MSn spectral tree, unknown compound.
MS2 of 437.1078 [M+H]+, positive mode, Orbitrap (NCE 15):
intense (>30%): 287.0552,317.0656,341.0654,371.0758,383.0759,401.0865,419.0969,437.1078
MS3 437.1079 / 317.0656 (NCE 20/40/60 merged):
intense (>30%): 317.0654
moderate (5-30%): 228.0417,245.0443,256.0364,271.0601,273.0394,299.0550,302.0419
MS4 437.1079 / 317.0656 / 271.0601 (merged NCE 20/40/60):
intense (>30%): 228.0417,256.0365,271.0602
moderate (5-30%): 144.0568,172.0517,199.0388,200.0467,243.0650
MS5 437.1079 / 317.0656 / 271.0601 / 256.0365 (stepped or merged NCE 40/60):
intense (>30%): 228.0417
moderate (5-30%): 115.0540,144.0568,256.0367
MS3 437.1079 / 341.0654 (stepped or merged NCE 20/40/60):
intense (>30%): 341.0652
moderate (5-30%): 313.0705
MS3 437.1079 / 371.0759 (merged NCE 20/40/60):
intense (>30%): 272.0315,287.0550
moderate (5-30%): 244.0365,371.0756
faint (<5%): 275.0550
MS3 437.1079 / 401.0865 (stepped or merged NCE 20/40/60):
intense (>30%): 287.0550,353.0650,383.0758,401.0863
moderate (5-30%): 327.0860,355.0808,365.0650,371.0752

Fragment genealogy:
C20H21O11+, minus C4H8O4 gives C16H13O7+, minus CH2O2 gives C15H11O5+, minus CH3 gives C14H8O5+
C20H21O11+, minus C2H8O4 gives C18H13O7+
C20H21O11+, minus CH6O3 gives C19H15O8+
C20H21O11+, minus H4O2 gives C20H17O9+
formula	C20H20O11
np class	Shikimates and Phenylpropanoids > Xanthones > Plant xanthones
smiles	COc1cc2c(=O)c3c(O)c(C4OC(CO)C(O)C(O)C4O)c(O)cc3oc2cc1O
name	7-O-Methylmangiferin
main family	Polygalaceae
